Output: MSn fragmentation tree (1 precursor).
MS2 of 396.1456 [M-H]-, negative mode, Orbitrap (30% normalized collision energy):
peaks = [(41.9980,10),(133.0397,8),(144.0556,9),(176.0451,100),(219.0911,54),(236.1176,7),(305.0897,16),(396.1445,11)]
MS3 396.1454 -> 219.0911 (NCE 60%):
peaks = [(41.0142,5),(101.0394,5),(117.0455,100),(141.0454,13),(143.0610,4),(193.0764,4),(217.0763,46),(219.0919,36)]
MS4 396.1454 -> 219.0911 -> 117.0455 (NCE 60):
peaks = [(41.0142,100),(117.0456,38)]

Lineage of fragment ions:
C23H18N5O2- -(C8H7N3O2)-> C15H11N2- -(C8H6)-> C7H5N2-
{"formula": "C23H19N5O2", "smiles": "O=C(NC(Cc1ccccc1)c1nc2ccccc2[nH]1)c1cc(-c2ccco2)[nH]n1"}
